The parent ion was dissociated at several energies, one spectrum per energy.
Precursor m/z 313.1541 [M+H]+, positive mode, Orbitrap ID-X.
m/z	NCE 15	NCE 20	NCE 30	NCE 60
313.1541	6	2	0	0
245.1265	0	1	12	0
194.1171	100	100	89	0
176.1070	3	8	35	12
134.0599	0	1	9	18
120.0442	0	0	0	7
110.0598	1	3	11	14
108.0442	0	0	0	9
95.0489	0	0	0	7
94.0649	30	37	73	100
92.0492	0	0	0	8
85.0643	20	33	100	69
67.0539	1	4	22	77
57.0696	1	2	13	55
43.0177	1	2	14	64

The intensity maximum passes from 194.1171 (C11H16NO2+) at low energy to 94.0649 (C6H8N+) at high energy.
FRAGMENTS	194.1171 C11H16NO2+, 176.1070 C11H14NO+, 134.0599 C8H8NO+, 110.0598 C6H8NO+, 94.0649 C6H8N+, 85.0643 C5H9O+, 67.0539 C5H7+, 57.0696 C4H9+
FORMULA	C18H20N2O3
SMILES	O=C(Nc1ccccc1)Nc1ccccc1OCC1CCCO1
NAME	N-phenyl-N'-[2-(tetrahydro-2-furanylmethoxy)phenyl]urea
